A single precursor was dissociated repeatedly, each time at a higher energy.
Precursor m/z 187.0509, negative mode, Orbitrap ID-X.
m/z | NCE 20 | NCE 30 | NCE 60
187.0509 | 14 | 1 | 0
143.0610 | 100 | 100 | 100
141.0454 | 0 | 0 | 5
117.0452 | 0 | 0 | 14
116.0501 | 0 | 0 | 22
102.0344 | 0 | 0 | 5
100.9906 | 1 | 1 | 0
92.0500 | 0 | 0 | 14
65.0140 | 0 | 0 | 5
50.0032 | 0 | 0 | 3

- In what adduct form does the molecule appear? [M-H]-
- Identify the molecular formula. C10H8N2O2
- Please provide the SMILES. Nc1c(C(=O)O)cnc2ccccc12
- What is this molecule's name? 4-aminoquinoline-3-carboxylic Acid
